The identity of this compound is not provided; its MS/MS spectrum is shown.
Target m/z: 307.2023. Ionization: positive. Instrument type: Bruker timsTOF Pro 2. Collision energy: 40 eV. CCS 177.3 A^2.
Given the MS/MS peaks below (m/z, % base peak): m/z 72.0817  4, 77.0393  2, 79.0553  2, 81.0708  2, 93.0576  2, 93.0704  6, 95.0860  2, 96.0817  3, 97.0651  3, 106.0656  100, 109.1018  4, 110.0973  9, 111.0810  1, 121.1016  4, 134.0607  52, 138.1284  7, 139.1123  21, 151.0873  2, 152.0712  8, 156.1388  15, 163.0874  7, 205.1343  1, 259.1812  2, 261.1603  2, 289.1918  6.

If [M+H]+ is correct, the neutral compound is 307.2023 - 1.0073 = 306.1950 Da.
Got 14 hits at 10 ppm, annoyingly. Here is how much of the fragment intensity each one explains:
C17H26N2O3 +2.2 ppm, 95%
C11H27N6O2P +5.6 ppm, 32%
C15H23FN6 -5.9 ppm, 50%
m/z 152.0712 fits C8H10NO2+ from C17H26N2O3 but has no sub-formula in C15H23FN6.
Top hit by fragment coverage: C17H26N2O3 [+2.2 ppm, RDBE 6]
Can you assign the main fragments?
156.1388 C9H18NO+, loss of C8H9NO2
139.1123 C9H15O+, loss of C8H12N2O2
134.0607 C8H8NO+, loss of C9H19NO2
110.0973 C7H12N+, loss of C10H15NO3
106.0656 C7H8N+, loss of C10H19NO3
The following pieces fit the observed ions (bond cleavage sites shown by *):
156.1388 *NCC(C)(C)C1(*)CCCOC1
139.1123 *CC(C)(C)C1(*)CCCOC1
134.0607 *C(=O)CCc1ccncc1
106.0656 *CCc1ccncc1
Which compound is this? N-[2-(3-hydroxyoxan-3-yl)-2-methylpropyl]-3-(pyridin-4-yl)propanamide, C17H26N2O3, SMILES CC(C)(CNC(=O)CCc1ccncc1)C1(O)CCCOC1.
